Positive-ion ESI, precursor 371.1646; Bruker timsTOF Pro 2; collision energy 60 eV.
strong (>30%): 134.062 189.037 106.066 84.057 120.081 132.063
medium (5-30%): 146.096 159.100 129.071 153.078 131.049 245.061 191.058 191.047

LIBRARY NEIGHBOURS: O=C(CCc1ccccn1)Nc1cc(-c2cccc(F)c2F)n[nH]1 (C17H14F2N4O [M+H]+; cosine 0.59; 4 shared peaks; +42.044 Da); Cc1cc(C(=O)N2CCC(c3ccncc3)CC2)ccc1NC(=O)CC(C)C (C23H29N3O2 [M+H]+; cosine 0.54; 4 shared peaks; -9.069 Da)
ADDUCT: [M+H]+
FORMULA: C17H26N2O5S
PRECURSOR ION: C17H27N2O5S+
FRAGMENTS: 191.047 C6H11N2O3S+; 146.096 C10H12N+; 131.049 C9H7O+; 120.081 C8H10N+; 84.057 C5H8O+
SMILES: c1(NS(=O)(=O)N2CCC(OC)CC2)ccc(CC(CC)C(=O)O)cc1
